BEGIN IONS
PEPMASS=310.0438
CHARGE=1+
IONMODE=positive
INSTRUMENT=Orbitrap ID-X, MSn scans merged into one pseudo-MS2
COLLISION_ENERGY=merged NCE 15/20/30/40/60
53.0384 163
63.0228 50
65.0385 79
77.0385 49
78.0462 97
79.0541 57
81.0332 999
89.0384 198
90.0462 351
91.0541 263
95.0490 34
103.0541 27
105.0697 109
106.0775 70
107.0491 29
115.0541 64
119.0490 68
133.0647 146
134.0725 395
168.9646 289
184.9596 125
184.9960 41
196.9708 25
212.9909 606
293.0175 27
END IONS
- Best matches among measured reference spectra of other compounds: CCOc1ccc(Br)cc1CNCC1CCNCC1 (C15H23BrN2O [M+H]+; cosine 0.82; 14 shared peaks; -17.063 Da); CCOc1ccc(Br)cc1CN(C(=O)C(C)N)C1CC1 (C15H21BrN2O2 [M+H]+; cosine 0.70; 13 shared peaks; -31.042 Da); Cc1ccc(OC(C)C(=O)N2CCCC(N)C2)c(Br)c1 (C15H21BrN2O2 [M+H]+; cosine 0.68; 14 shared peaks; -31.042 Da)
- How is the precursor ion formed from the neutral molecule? [M+H]+
- Deduce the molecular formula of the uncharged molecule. C14H16BrNO2
- Main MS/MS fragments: 212.9909 C9H10BrO+; 168.9646 C7H6Br+; 134.0725 C9H10O+; 90.0462 C7H6+; 81.0332 C5H5O+
- Which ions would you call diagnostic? 91.0541 = benzyl/tropylium
- Any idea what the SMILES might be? CCOc1ccc(Br)cc1CNCc1ccco1
- Common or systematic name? 1-(5-bromo-2-ethoxyphenyl)-N-(furan-2-ylmethyl)methanamine
